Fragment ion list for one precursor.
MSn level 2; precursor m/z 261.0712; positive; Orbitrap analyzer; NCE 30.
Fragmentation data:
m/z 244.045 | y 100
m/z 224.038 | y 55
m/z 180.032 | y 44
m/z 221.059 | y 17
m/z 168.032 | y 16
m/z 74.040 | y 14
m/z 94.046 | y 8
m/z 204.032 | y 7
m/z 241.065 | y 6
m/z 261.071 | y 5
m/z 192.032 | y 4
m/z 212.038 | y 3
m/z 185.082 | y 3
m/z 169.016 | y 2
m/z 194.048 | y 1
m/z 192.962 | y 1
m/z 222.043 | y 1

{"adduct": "[M+H]+", "neutral_losses": "H3N (ammonia) to 244.045", "formula": "C10H11ClF2N4", "smiles": "Cc1nc(NCC(F)(F)CN)c(Cl)cc1C#N"}
